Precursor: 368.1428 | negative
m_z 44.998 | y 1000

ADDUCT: [M+HCOO]-
CANDIDATE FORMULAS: C16H19F2N3O2 (+0.2 ppm), C11H20ClF2N7 (+2.8 ppm), C13H26ClN3O2S (+3.6 ppm), C12H26N3O3PS (+4.2 ppm), C9H16F3N9O (+5.0 ppm); 21 CHNOPSFCl formulas within 5 ppm
FORMULA: C16H19F2N3O2
SMILES: O=C1CCCC(C(=O)N2CCN(c3cccc(F)c3F)CC2)N1
INSTRUMENT: Orbitrap ID-X
COLLISION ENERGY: NCE 15/20/60 merged
